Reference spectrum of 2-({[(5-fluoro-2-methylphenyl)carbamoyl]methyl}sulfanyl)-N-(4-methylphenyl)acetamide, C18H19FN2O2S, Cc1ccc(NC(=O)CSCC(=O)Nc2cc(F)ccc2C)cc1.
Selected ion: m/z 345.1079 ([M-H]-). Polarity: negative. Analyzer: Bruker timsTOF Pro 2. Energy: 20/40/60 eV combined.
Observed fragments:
106.0673 11
124.0575 100
144.0457 27
150.0381 7
160.0769 4
162.0356 6
163.0443 56
166.0661 3
176.0163 4
178.0335 43
178.0691 4
196.0237 71
311.1203 57
345.1080 16
Ion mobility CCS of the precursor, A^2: 183.2
